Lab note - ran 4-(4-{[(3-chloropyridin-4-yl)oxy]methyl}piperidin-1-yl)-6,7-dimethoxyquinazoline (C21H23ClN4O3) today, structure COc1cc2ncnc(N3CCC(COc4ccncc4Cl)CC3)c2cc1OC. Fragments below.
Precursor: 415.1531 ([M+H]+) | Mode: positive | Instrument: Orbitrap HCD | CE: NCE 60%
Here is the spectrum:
98.0961[11] C6H12N+
186.0662[11] C10H8N3O+
187.0739[11]
189.0658[28] C10H9N2O2+
202.0609[13] C10H8N3O2+
218.0925[100] C11H12N3O2+
232.1080[15] C12H14N3O2+
258.1239[22] C14H16N3O2+
270.1240[28] C15H16N3O2+
271.1315[14]
272.1400[18] C15H18N3O2+
286.1554[70] C16H20N3O2+
